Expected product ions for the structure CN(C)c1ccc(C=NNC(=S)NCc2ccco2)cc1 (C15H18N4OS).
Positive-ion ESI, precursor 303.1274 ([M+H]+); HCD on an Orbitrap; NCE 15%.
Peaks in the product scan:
<81.033, 100> C5H5O+, <303.128, 46> C15H19N4OS+, <206.075, 45> C10H12N3S+, <148.099, 23> C9H12N2+, <205.067, 13>, <222.094, 10>, <147.092, 7> C9H11N2+, <244.145, 7>, <235.102, 4> C11H15N4S+, <149.106, 3>, <228.126, 2>
